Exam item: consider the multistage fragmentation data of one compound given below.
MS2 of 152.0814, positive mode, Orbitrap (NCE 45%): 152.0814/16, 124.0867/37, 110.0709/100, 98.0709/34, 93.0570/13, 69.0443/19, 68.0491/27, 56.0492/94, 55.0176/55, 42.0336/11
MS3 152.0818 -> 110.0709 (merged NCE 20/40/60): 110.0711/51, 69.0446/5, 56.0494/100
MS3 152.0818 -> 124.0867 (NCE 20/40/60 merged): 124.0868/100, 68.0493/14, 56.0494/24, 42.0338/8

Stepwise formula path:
C7H10N3O+ -(C2H2O)-> C5H8N3+
C7H10N3O+ -(CO)-> C6H10N3+
{"adduct": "[M+H-H2O]+", "formula": "C7H11N3O2", "smiles": "Cc1nnc(CCC(=O)O)n1C"}
